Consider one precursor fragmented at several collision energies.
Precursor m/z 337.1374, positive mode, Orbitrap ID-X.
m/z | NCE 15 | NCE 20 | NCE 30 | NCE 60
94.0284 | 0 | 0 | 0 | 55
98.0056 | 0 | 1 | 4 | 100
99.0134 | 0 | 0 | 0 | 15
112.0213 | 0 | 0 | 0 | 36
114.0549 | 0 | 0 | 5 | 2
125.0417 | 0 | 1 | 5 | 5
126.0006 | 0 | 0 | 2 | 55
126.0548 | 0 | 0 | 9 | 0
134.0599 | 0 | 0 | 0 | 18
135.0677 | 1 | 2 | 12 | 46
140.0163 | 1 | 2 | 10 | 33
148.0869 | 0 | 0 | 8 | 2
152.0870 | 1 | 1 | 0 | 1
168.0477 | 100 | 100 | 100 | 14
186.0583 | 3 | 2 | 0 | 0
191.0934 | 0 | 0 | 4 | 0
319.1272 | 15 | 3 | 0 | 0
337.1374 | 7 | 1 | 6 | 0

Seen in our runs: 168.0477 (C8H10NOS+) tops the low-energy scan, 98.0056 (C4H4NS+) tops the high-energy scan.
- What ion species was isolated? [M+H]+
- Assign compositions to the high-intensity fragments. 319.1272 C17H20FN2OS+, 168.0477 C8H10NOS+, 140.0163 C6H6NOS+, 135.0677 C8H9NO+, 134.0599 C8H8NO+, 126.0006 C5H4NOS+, 112.0213 C5H6NS+, 99.0134 C4H5NS+
- Molecular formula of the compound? C17H21FN2O2S
- Which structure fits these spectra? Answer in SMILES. CC(O)(CNCc1cnc(C2CCCO2)s1)c1ccc(F)cc1
